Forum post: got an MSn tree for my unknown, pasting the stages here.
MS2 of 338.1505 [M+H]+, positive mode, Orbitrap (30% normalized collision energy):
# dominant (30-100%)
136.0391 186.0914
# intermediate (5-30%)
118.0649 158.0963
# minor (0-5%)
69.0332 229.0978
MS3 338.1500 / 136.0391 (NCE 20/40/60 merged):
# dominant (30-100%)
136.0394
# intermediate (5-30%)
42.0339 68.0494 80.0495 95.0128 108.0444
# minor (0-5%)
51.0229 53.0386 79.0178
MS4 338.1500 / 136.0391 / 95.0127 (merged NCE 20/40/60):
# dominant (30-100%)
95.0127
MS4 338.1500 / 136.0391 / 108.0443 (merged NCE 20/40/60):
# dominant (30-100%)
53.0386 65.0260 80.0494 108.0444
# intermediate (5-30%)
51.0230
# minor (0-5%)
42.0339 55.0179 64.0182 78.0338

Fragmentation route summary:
C19H20N3O3+, minus C12H14N2O gives C7H6NO2+, minus C2H3N gives C5H3O2+
C19H20N3O3+, minus C12H14N2O gives C7H6NO2+, minus CO gives C6H6NO+
1. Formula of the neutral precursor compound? C19H19N3O3
2. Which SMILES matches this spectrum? Cc1ccc(-c2nc(CCNC(=O)c3ccc(=O)n(C)c3)co2)cc1
